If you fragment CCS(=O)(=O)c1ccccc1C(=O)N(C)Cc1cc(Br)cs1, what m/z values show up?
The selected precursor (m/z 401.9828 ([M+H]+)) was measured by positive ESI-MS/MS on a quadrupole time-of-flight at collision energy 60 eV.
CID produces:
  Ion m/z Abundance
===================
 174.9215       100
  96.0027        52
 168.9950        25
  94.9940         7
  69.9867         6
 104.0260         5
 105.0319         3
 122.8899         3
 120.0202         2
  77.0386         2
 141.0024         2
Ion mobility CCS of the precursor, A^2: 177.2
